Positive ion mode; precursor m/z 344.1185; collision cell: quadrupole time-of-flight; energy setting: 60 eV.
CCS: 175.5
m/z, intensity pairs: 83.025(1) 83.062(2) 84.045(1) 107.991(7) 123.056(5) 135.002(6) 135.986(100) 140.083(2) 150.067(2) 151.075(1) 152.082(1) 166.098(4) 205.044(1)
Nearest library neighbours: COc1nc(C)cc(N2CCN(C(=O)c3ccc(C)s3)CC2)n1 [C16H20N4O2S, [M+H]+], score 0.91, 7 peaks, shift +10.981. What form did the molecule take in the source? [M+H]+. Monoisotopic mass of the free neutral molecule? 343.1103. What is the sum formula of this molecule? C16H17N5O2S. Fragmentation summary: 166.098 C8H12N3O+; 135.986 C6H2NOS+; 135.002 C6H3N2S+; 123.056 C6H7N2O+; 107.991 C5H2NS+. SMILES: COc1cc(C)nc(N2CCN(C(=O)c3sccc3C#N)CC2)n1.
